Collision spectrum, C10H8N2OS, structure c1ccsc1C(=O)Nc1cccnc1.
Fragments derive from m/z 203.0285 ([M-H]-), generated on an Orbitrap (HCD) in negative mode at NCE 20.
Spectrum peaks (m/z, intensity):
MAJOR (above 30% of base peak): [82.9957 [C4H3S-], 203.0281 [C10H7N2OS-]]
MODERATE (5-30%): [119.0247 [C6H3N2O-]]
MINOR (below 5%): [93.0455 [C5H5N2-]]
